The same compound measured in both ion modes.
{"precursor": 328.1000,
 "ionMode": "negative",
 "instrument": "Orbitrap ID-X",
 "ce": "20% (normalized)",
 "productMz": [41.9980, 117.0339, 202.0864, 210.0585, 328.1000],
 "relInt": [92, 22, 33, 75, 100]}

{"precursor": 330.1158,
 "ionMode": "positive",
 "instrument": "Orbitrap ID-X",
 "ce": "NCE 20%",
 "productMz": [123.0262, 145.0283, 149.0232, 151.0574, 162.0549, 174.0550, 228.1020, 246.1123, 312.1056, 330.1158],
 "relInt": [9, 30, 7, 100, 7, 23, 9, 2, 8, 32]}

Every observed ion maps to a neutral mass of 329.1073 from 328.1000 as [M-H]-, 329.1085 from 330.1158 as [M+H]+.
- Which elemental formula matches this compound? C18H19NO3S
- Assign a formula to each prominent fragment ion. from the [M+H]+ precursor, 228.1020 C14H14NO2+; 174.0550 C10H8NO2+; 151.0574 C9H11S+; 145.0283 C9H5O2+; 123.0262 C7H7S+
- Which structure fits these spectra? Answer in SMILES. O=C(NCCC(CCO)c1cccs1)c1cc2ccccc2o1
